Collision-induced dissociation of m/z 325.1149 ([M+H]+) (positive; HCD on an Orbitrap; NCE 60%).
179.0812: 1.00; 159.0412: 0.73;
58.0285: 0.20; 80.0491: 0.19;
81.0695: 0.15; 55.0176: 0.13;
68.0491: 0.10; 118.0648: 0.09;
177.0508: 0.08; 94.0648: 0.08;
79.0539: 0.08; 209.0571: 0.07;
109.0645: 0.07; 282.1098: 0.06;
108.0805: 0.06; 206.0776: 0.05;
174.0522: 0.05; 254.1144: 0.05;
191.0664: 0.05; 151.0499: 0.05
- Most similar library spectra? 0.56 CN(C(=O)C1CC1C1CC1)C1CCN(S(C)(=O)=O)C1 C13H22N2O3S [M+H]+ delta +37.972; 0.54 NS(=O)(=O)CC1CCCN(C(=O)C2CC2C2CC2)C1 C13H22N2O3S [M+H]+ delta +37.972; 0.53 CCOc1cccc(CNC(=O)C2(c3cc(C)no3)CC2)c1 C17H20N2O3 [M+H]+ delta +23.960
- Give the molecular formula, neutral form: C16H15F3N2O2
- Which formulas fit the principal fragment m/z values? 179.0812 C9H11N2O2+; 159.0412 C8H6F3+; 81.0695 C6H9+; 80.0491 C5H6N+; 58.0285 C2H4NO+
- SMILES: CN1C(=O)NC(c2cccc(C(F)(F)F)c2)C2=C1CCCC2=O
